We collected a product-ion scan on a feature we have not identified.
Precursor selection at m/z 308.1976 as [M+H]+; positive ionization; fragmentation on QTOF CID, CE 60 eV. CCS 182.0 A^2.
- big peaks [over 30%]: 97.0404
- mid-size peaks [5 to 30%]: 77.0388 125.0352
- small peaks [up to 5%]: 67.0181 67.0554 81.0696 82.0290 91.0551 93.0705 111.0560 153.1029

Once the [M+H]+ adduct is accounted for, M = 308.1976 - 1.0073 = 307.1903 Da.
10 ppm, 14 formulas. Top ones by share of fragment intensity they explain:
C9H25N9OS +0.2 ppm, 85%
C16H25N3O3 +2.4 ppm, 100%
C14H22FN7 -5.7 ppm, 95%
C10H26N7O2P +5.7 ppm, 85%
C9H22FN9O2 +7.4 ppm, 85%
m/z 125.0352 unexplained by C14H22FN7; explained by C16H25N3O3 as C5H5N2O2+.
Fragment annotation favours C16H25N3O3, with a +2.4 ppm error and RDBE of 6.
Proposed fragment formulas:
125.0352 C5H5N2O2+, loss of C11H21NO
97.0404 C4H5N2O+, loss of C12H21NO2
91.0551 C7H7+, loss of C9H19N3O3
77.0388 C6H5+, loss of C10H21N3O3
67.0181 C4H3O+, loss of C12H23N3O2
Assigned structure CC(C)Cn1[nH]c(CC(=O)NC2CC(O)C23CCC3)cc1=O; molecular formula C16H25N3O3.
Why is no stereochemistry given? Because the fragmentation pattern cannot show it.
